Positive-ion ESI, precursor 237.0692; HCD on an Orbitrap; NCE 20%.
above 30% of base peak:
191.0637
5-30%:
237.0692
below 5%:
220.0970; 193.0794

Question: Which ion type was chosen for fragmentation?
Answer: [M+H]+
Question: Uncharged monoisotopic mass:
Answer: 236.0619
Question: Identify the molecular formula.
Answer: C11H12N2O2S
Question: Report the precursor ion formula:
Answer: C11H13N2O2S+
Question: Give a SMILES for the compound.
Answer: Cc1ccc(C)n1-c1nc(CC(=O)O)cs1
Question: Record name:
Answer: 2-[2-(2,5-dimethyl-1H-pyrrol-1-yl)-1,3-thiazol-4-yl]acetic acid
